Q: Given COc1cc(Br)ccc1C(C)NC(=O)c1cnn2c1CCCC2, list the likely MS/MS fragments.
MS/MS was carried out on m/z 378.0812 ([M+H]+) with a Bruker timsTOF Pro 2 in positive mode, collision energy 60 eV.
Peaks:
INTENSE (over 30%)	149.0715 [C8H9N2O+], 134.0730 [C7H8N3+], 119.0495, 104.0626 [C8H8+]
MODERATE (5 to 30%)	212.9917 [C9H10BrO+], 197.9674, 103.0546 [C8H7+], 91.0544 [C7H7+]
CCS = 186.8
